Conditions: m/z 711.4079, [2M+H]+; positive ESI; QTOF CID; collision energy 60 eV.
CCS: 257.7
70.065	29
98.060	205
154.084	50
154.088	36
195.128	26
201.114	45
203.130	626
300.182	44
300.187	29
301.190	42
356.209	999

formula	C19H25N5O2
rdbe	10
smiles	CCC(=O)N1CCC(c2nc(-c3ccc(N4CCCCC4)nc3)no2)C1
